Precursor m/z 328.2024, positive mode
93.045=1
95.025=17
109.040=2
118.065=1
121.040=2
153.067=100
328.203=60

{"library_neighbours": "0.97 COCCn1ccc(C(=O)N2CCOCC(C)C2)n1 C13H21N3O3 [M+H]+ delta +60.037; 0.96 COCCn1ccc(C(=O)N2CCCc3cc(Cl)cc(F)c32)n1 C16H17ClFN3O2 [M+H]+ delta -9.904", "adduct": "[M+H]+", "formula": "C19H25N3O2", "fragments": "153.067 C7H9N2O2+, 95.025 C4H3N2O+", "smiles": "COCCn1ccc(C(=O)N2CC(C(C)(C)C)c3ccccc32)n1", "instrument": "Bruker timsTOF Pro 2", "collision_energy": "stepped 20/40/60 eV", "ccs": "179.6"}
